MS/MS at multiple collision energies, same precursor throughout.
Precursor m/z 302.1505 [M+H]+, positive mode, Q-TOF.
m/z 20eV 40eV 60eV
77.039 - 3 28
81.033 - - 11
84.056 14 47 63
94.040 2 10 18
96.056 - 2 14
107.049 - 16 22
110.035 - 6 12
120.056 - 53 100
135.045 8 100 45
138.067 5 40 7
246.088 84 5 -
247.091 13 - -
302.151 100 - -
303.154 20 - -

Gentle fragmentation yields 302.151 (C16H20N3O3+) as the main ion, while stronger fragmentation makes 120.056 (C6H6N3+) the main ion.
Fragments	246.088 C12H12N3O3+; 138.067 C6H8N3O+; 135.045 C8H7O2+; 120.056 C6H6N3+; 110.035 C4H4N3O+; 107.049 C7H7O+; 96.056 C4H6N3+; 94.040 C4H4N3+
Formula	C16H19N3O3
Smiles	CC(C)Cn1nccc1NC(=O)C1COc2ccccc2O1
Name	N-[1-(2-methylpropyl)-1H-pyrazol-5-yl]-2,3-dihydro-1,4-benzodioxine-2-carboxamide
